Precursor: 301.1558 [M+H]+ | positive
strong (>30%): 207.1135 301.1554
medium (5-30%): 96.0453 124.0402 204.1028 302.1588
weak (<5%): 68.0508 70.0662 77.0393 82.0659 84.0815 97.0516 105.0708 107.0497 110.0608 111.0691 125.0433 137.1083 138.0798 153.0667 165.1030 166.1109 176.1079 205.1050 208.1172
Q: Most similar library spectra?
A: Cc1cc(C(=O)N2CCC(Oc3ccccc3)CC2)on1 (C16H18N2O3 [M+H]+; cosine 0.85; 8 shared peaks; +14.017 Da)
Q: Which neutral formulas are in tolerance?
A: C11H26Cl2N4O (+0.5 ppm), C17H20N2O3 (+3.8 ppm), C15H17FN6 (-4.5 ppm), C14H24ClF3O (+5.8 ppm), C9H24N4O5S (+5.9 ppm); 32 CHNOPSFCl formulas within 10 ppm
Q: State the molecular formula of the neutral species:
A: C17H20N2O3
Q: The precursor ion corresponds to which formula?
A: C17H21N2O3+
Q: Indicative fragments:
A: 77.0393 = phenyl
Q: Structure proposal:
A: Cc1nc(C)c(C(=O)N2CCCC2COc2ccccc2)o1
Q: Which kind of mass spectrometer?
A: Bruker timsTOF Pro 2
Q: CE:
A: 20/40/60 eV combined
